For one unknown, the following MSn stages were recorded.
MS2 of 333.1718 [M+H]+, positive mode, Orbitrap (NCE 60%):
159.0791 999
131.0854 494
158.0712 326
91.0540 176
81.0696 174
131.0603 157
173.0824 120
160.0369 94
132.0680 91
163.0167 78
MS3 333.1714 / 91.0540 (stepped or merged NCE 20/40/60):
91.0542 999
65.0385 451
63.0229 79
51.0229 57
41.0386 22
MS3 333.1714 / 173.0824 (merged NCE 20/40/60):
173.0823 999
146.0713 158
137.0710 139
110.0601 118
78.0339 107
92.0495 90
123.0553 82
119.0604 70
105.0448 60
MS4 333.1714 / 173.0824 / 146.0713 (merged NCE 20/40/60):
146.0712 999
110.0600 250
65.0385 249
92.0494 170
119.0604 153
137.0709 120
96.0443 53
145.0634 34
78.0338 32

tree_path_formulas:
C20H21N4O+, minus C13H14N4O gives C7H7+
C20H21N4O+, minus C11H12O gives C9H9N4+, minus CHN gives C8H8N3+
Q: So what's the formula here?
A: C20H20N4O
Q: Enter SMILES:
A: Cc1ccccc1C1(C(=O)NCc2ccc(-n3ccnc3)nc2)CC1
